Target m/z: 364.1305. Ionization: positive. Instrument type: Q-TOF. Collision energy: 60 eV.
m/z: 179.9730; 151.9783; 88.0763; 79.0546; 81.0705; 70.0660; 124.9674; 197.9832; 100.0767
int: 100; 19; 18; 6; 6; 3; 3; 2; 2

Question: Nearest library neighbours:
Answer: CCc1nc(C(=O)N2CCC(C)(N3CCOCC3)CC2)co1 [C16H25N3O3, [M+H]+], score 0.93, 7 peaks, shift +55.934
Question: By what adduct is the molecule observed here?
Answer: [M+H]+
Question: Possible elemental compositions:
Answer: C15H20F3N3O2S (+1.1 ppm), C13H17N9O2S (+1.7 ppm), C16H19FN5O2P (-7.8 ppm), C12H24F3N3O2S2 (-8.2 ppm); 95 CHNOPSFCl formulas within 10 ppm
Question: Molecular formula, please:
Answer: C15H20F3N3O2S
Question: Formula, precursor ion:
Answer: C15H21F3N3O2S+
Question: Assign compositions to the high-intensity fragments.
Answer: 179.9730 C5HF3NOS+; 151.9783 C4HF3NS+; 88.0763 C4H10NO+; 81.0705 C6H9+; 79.0546 C6H7+
Question: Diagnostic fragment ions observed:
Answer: 100.0767 = methylene-morpholinium
Question: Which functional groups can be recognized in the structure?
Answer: amide, tertiary amine, piperidine, morpholine, thiazole, trifluoromethyl
Question: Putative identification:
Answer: 4-{4-methyl-1-[5-(trifluoromethyl)-1,3-thiazole-4-carbonyl]piperidin-4-yl}morpholine
Question: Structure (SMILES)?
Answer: CC1(N2CCOCC2)CCN(C(=O)c2ncsc2C(F)(F)F)CC1
